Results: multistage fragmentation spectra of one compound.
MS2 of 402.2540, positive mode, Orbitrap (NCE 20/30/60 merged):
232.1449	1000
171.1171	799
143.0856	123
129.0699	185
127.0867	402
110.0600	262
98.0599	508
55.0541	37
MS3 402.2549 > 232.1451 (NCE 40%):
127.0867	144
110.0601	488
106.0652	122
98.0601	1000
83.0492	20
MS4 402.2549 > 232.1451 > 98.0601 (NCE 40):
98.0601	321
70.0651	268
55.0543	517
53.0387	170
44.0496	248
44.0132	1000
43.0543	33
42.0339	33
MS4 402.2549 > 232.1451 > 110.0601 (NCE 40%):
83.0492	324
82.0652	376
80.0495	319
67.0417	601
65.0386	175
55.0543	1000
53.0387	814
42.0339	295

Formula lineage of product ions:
C26H32N3O+ -(C13H14)-> C13H18N3O+ -(C8H10N2)-> C5H8NO+
C26H32N3O+ -(C13H14)-> C13H18N3O+ -(C7H10N2)-> C6H8NO+
1. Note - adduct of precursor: [M+H]+
2. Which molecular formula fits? C26H31N3O
3. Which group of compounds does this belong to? Organoheterocyclic compounds > Azolidines > Imidazolidines
4. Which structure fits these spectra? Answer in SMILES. c1ccc2c3c1C(N1CCC4(CC1)C(=O)NCN4c1ccccc1)CCC3CCC2
